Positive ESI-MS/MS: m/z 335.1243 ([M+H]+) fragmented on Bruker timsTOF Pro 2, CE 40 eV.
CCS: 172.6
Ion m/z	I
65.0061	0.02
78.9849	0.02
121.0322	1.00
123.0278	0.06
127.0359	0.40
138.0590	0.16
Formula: C14H20F2N2O3S
Which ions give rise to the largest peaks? 138.0590 C4H12NO2S+; 127.0359 C7H5F2+; 121.0322 C4H9O2S+
Structural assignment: CCC(NC(=O)NCCCS(C)(=O)=O)c1cc(F)ccc1F
Name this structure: 1-[1-(2,5-difluorophenyl)propyl]-3-(3-methanesulfonylpropyl)urea
